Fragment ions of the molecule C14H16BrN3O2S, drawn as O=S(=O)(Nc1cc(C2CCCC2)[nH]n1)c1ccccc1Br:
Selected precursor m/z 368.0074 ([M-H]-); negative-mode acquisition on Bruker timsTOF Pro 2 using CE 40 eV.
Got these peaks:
# dominant
78.918 [Br-], 142.881, 218.912 [C6H4BrO2S-]
# intermediate
149.096, 288.081 [C14H14N3O2S-], 368.007 [C14H15BrN3O2S-]
# minor
150.104 [C8H12N3-], 155.050
